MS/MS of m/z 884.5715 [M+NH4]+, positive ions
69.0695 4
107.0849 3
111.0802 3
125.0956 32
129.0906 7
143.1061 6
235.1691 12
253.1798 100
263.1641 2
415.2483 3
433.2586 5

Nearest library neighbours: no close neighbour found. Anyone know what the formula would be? C47H78O14. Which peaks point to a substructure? 69.0695 = prenyl cation. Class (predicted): Fatty acids and conjugates. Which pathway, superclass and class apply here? Polyketides > Polyethers > Polyether ionophores. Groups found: carboxylic acid; ketone; alcohol; methoxy. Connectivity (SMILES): COC1CCC(OC2CC(C3(C)CCC4(CC(O)C(C)C(C(C)C=C(C)C(=O)C(C)CC(C)C(=O)O)O4)O3)OC3(OC(C4OC(O)(CO)C(C)CC4C)CC3C)C2C)OC1C. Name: Dianemycin. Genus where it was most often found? Streptomyces. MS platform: Orbitrap ID-X. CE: 20% (normalized).
